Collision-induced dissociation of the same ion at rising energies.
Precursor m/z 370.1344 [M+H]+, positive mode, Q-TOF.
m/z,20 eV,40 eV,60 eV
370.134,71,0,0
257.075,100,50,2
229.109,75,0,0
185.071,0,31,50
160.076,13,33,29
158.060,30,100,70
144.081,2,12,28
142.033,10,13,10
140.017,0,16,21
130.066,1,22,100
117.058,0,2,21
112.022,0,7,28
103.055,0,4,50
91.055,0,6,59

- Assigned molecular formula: C18H19N5O2S
- Chemical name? 3-(4-methyl-1,3-thiazol-2-yl)-4-[1-(3-methylphenyl)-1H-1,2,3-triazole-4-carbonyl]morpholine
- Annotated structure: Cc1cccc(-n2cc(C(=O)N3CCOCC3c3nc(C)cs3)nn2)c1
